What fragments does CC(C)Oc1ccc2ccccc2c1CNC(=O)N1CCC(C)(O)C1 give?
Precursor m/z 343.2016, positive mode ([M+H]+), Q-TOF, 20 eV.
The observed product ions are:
84.0812 <14.7> [C5H10N+]
128.0711 <97.5> [C6H10NO2+]
139.0872 <2.5> [C7H11N2O+]
157.0656 <93.8> [C11H9O+]
157.0978 <24.7> [C7H13N2O2+]
199.1123 <100.0> [C14H15O+]
343.2026 <6.5> [C20H27N2O3+]
